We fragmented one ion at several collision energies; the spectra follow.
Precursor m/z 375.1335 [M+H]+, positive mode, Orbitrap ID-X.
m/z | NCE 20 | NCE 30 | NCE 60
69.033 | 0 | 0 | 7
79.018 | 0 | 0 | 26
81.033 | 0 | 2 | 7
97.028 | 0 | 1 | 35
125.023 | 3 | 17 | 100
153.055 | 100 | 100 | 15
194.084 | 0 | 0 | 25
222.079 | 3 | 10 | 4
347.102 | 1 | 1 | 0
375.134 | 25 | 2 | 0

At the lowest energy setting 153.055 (C8H9O3+) is the base peak; at the highest, 125.023 (C6H5O3+) is.
Which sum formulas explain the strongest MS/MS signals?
194.084 C13H10N2+; 153.055 C8H9O3+; 125.023 C6H5O3+; 97.028 C5H5O2+; 79.018 C5H3O+
Deduce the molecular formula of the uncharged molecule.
C22H18N2O4
Give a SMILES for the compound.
CCOC(=O)c1ccc(COc2ccc(-c3cnc4ccccc4n3)cc2)o1
Proposed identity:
ethyl 5-{[4-(2-quinoxalinyl)phenoxy]methyl}-2-furoate
